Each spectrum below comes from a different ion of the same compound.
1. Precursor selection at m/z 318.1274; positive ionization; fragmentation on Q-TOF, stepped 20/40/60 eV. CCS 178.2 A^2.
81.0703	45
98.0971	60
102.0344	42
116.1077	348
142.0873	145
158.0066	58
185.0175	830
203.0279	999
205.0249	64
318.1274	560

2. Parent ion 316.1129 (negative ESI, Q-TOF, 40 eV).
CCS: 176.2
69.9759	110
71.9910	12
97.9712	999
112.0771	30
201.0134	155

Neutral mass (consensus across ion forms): 317.1201 from 318.1274 as [M+H]+, 317.1202 from 316.1129 as [M-H]-
FORMULA	C16H19N3O2S
FRAGMENTS	from the [M-H]- precursor, 201.0134 C10H5N2OS-, 112.0771 C6H10NO-
SMILES	c1snc(-c2ccccc2)c1NC(=O)N1CCC(CO)CC1
